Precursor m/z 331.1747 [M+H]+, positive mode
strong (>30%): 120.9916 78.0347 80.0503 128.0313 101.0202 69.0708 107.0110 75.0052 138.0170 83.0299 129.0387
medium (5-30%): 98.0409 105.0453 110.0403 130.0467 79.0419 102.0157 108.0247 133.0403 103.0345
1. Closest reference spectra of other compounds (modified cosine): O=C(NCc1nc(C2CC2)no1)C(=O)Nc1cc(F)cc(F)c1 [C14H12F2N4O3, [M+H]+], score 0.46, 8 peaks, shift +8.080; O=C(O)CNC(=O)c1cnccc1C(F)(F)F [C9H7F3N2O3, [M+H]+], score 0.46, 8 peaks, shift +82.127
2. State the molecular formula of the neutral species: C15H21F3N4O
3. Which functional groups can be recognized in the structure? amide; trifluoromethyl
4. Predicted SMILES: CC1(C)CCCCC1NC(=O)c1nnn(C2CC2)c1C(F)(F)F
5. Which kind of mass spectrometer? Bruker timsTOF Pro 2
6. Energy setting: 60 eV
7. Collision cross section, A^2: 171.2
